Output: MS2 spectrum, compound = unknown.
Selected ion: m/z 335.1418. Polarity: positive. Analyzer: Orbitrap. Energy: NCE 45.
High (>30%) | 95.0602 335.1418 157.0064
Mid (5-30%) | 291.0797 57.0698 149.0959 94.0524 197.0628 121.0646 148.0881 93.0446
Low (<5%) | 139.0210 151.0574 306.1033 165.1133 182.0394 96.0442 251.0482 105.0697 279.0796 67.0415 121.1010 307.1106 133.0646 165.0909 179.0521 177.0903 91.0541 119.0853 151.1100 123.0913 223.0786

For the [M+H]+ case the neutral comes to 335.1418 - 1.0073 = 334.1345 Da.
34 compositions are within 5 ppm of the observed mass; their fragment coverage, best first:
C17H22N2O3S -1.8 ppm, 98%
C11H23N6O2PS +1.3 ppm, 89%
C10H19FN8O2S +2.9 ppm, 89%
Result: C17H22N2O3S explains the most MS/MS signal at -1.8 ppm, RDBE 8.
Taking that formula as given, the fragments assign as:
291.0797 C14H15N2O3S+, loss of C3H8
197.0628 C10H13O2S+, loss of C7H10N2O
157.0064 C5H5N2O2S+, loss of C12H18O
149.0959 C10H13O+, loss of C7H10N2O2S
148.0881 C10H12O+, loss of C7H11N2O2S
121.0646 C8H9O+, loss of C9H14N2O2S
95.0602 C5H7N2+, loss of C12H16O3S
94.0524 C5H6N2+, loss of C12H17O3S
57.0698 C4H9+, loss of C13H14N2O3S; butyl cation
Final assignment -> 5-tert-Butyl-2-ethoxy-N-pyridin-4-yl-benzenesulfonamide, C17H22N2O3S, CCOc1ccc(C(C)(C)C)cc1S(=O)(=O)Nc1ccncc1
